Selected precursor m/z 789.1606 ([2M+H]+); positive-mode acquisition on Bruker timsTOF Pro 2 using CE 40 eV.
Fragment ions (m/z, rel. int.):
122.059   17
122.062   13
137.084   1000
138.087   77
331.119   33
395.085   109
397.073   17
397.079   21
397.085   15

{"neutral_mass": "394.0754", "formula": "C18H19ClN2O4S", "smiles": "COc1ccccc1N(C)S(=O)(=O)c1ccc(Cl)c(C(=O)N2CCC2)c1"}
